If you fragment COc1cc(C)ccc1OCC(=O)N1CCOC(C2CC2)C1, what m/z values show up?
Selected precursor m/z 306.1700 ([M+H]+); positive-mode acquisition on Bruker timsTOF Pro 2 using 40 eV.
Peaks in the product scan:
DOMINANT: 136.0524; 138.0681; 151.0762
INTERMEDIATE: 84.0816; 98.0607; 123.0445; 126.0919; 140.1077
CCS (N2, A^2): 175.7
